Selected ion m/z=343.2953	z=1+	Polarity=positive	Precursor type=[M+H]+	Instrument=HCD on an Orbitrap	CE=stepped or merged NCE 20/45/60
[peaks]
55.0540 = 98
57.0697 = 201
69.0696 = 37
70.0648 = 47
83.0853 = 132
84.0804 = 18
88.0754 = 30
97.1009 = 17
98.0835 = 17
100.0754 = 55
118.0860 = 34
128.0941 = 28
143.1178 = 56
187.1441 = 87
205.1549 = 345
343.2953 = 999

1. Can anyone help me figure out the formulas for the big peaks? 205.1549 C9H21N2O3+, 83.0853 C6H11+, 57.0697 C4H9+
2. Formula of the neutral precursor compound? C19H38N2O3
3. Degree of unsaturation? 2
4. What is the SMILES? C1CC(OCC(O)CN2CCN(CCO)CC2)CCC1C(C)(C)C
